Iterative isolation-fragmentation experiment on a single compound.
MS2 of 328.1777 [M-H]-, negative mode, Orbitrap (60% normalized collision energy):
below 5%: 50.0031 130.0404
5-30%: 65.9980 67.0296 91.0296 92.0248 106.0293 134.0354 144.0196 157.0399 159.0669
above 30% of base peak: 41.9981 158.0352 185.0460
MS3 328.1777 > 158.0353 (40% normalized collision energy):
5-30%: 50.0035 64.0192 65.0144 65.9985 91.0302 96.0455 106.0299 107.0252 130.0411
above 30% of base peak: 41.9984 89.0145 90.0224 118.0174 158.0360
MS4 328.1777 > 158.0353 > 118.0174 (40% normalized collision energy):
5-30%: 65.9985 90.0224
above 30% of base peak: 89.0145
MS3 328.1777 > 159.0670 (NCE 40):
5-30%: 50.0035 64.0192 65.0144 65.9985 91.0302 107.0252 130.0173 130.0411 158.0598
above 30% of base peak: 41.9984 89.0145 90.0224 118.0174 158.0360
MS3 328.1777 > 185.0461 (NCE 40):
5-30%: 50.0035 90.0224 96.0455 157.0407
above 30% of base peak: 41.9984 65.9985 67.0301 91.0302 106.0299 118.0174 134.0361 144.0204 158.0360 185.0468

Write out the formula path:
C17H22N5O2- -(C9H15NO2)-> C8H7N4-
C17H22N5O2- -(C8H17NO)-> C9H5N4O-
1. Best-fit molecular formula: C17H23N5O2
2. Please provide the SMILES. COCC1(C)CCN(C(=O)Nc2ccc(-n3cccn3)nc2)CC1
